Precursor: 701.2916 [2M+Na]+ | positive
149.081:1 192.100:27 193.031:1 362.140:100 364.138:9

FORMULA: C17H25NO4S
PRECURSOR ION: C34H50N2NaO8S2+
SMILES: Cc1ccc(C)c(S(=O)(=O)C2(C(=O)NCCCO)CCCC2)c1
INSTRUMENT: Bruker timsTOF Pro 2
COLLISION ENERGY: stepped 20/40/60 eV
CCS: 258.4
